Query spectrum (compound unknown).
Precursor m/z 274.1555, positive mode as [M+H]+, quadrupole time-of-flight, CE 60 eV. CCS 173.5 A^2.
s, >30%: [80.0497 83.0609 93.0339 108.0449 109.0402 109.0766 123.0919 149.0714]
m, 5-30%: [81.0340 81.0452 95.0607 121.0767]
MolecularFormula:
C15H19N3O2
Output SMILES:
Cn1nc(C(C)(C)C)cc1C(=O)Nc1cccc(O)c1
